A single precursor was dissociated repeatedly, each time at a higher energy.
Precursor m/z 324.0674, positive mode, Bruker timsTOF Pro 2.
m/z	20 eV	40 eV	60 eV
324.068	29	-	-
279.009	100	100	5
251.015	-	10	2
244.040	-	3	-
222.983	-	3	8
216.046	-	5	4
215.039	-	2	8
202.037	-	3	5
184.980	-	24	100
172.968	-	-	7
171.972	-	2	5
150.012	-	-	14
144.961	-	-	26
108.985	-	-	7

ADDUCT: [M+H]+
FRAGMENTS: 279.009 C13H9Cl2N2O+, 144.961 C6H3Cl2+
FORMULA: C15H15Cl2N3O
SMILES: CCNC(=O)c1nn(-c2ccc(Cl)cc2Cl)c2c1CCC2
